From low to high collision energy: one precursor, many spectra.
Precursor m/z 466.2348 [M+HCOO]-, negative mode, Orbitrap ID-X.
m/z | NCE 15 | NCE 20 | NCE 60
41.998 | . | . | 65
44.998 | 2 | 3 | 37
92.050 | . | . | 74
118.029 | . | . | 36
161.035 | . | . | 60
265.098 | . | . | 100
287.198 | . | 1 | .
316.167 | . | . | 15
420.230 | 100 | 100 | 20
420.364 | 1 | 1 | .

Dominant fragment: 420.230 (C25H30N3O3-) at low energy, 265.098 (C16H13N2O2-) at high energy.
fragments: 420.230 C25H30N3O3-; 316.167 C17H22N3O3-; 265.098 C16H13N2O2-; 161.035 C8H5N2O2-; 118.029 C7H4NO-; 92.050 C6H6N-; 41.998 CNO-
formula: C25H31N3O3
smiles: O=C(NCCc1ccccc1)c1ccc(NC(=O)N2CCC(C3CCOCC3)C2)cc1
